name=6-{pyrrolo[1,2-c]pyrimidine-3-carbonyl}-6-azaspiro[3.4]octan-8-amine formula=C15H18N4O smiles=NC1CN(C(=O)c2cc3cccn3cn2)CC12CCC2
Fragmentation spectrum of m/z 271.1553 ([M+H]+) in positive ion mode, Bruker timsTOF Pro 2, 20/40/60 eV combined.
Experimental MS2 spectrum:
strong (>30%): 117.0457 145.0405 271.1557
medium (5-30%): 90.0350 110.0975 162.0669
weak (<5%): 77.0400 81.0712 91.0553 93.0710 185.0826 254.1301
